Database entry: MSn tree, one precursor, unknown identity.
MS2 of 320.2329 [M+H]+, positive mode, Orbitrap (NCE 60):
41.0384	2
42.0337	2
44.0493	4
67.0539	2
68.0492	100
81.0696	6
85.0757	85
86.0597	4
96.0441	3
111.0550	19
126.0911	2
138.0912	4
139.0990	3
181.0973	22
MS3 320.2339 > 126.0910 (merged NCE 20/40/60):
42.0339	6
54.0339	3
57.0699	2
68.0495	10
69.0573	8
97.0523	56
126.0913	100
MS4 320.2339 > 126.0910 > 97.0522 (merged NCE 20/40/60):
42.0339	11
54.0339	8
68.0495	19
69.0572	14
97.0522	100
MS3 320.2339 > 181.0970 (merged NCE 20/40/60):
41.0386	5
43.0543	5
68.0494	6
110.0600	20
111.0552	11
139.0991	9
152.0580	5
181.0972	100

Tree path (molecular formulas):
C18H30N3O2+ -(C11H18N2O)-> C7H12NO+ -(C2H5)-> C5H7NO+
C18H30N3O2+ -(C9H17N)-> C9H13N2O2+
Provide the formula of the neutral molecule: C18H29N3O2
Molecular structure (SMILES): CCCc1nc(C)c(CNC(=O)NC2CC2C2CCCCC2)o1
